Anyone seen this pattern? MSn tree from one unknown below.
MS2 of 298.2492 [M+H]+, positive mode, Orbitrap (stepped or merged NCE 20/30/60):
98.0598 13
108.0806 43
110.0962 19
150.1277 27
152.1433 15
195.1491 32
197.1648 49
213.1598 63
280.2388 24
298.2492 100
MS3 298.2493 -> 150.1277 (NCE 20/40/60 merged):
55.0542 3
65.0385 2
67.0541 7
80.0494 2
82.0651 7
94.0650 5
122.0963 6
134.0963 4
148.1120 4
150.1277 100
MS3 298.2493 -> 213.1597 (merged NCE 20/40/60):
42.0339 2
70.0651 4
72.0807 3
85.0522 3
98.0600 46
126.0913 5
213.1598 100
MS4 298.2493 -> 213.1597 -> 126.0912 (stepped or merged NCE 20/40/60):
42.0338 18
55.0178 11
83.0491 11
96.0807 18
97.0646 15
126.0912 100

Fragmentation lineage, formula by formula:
C16H32N3O2+ -(C6H16N2O2)-> C10H16N+
C16H32N3O2+ -(C5H11N)-> C11H21N2O2+ -(C4H9NO)-> C7H12NO+
Q: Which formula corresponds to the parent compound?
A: C16H31N3O2
Q: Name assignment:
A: 2-{4-hydroxy-4-[(piperidin-1-yl)methyl]piperidin-1-yl}-N-(propan-2-yl)acetamide
Q: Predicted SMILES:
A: CC(C)NC(=O)CN1CCC(O)(CN2CCCCC2)CC1
